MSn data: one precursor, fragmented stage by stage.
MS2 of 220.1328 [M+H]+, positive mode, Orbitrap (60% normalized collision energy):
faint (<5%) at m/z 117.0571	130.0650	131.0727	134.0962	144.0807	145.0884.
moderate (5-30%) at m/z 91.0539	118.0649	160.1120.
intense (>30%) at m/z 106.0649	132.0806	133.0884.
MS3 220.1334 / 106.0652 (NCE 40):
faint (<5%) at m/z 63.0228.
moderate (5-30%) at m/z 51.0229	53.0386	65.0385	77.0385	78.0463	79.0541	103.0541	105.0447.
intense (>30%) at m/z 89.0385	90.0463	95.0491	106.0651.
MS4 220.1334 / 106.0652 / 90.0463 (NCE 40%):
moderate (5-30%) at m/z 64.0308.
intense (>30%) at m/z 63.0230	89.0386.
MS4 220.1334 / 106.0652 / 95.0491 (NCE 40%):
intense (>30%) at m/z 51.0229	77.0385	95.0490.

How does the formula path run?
C13H18NO2+, minus C6H10O2 gives C7H8N+, minus H2N gives C7H6+
1. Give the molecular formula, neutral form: C13H17NO2
2. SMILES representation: CC(CC(=O)O)N1CCCc2ccccc21
3. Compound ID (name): 3-(1,2,3,4-tetrahydroquinolin-1-yl)butanoic acid
